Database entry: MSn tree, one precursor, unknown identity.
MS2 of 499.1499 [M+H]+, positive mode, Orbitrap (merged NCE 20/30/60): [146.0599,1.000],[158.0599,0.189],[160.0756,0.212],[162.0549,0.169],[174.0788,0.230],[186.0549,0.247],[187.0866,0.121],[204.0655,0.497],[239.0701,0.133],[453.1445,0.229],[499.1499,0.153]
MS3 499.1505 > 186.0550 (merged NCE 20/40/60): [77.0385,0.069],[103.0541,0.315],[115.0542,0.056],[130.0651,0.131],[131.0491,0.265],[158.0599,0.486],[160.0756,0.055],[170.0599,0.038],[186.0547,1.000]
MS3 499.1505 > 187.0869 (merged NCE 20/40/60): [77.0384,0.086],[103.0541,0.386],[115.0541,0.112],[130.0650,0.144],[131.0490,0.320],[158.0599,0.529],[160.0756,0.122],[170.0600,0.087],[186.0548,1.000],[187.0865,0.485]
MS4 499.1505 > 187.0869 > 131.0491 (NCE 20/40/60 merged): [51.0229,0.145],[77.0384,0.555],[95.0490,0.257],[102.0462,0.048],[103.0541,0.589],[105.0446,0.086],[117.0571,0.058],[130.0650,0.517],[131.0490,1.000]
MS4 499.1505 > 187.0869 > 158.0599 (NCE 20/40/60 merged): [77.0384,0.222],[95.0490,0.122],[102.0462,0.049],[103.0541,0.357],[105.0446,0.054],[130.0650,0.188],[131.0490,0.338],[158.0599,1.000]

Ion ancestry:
C28H23N2O7+ -(C17H15NO5)-> C11H8NO2+
C28H23N2O7+ -(C17H12O6)-> C11H11N2O+ -(C2H4N2)-> C9H7O+
C28H23N2O7+ -(C17H12O6)-> C11H11N2O+ -(CH3N)-> C10H8NO+
{"formula": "C28H22N2O7", "smiles": "O=C(COc1ccc2c(-c3ccccc3)cc(=O)oc2c1)NC(Cc1c[nH]c2ccc(O)cc12)C(=O)O", "name": "EiM07-29406"}
